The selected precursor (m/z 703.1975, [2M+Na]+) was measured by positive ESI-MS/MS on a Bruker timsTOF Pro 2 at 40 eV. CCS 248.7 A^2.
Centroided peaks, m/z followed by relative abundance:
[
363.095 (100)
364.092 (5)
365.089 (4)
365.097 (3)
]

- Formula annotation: C19H17FN2OS
